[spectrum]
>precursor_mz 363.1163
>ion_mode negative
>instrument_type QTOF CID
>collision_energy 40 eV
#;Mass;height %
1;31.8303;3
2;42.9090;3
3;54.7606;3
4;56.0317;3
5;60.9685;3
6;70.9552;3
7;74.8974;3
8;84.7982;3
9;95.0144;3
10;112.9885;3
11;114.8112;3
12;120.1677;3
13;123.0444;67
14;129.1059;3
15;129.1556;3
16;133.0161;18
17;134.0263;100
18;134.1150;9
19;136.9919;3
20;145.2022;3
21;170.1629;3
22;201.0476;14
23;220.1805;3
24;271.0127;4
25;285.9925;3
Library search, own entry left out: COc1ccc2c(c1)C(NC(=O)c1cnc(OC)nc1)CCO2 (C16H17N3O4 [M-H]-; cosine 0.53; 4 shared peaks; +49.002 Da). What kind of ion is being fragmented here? [M-H]-. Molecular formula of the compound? C18H18F2N2O4. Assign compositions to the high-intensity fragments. 201.0476 C8H7F2N2O2-, 133.0161 C7H3NO2-, 123.0444 C7H7O2-. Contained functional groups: amide, methoxy, benzene ring, pyridine. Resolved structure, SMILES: COc1ccc2c(c1)C(NC(=O)c1cncc(OCC(F)F)c1)CCO2. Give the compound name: 5-(2,2-difluoroethoxy)-N-[(4S)-6-methoxy-3,4-dihydro-2H-1-benzopyran-4-yl]pyridine-3-carboxamide.
